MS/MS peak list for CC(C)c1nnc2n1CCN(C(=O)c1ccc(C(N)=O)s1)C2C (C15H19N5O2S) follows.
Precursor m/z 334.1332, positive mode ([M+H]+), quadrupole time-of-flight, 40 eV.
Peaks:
strong (>30%): 110.9903 [C5H3OS+] 138.1031 [C7H12N3+] 153.9962 [C6H4NO2S+]
medium (5-30%): 122.0717 [C6H8N3+] 123.0794 165.1139 [C8H13N4+] 223.0538 [C10H11N2O2S+] 334.1339 [C15H20N5O2S+]
